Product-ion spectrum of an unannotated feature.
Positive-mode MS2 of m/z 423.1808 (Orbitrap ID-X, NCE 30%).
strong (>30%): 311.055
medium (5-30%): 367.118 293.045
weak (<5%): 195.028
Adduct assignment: [M+H]+
Deduce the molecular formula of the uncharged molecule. C25H26O6
Total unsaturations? 13
Class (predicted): Phenylpropanoids and polyketides > Isoflavonoids > Isoflavans
Translate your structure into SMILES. c1(O)cc(O)ccc1-c1coc2c(CC=C(C)C)c(O)c(CC=C(C)C)c(O)c2c1=O
Name: 8-prenylluteone
What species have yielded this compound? Erythrina sigmoidea, Erythrina senegalensis, Erythrina vogelii, among others
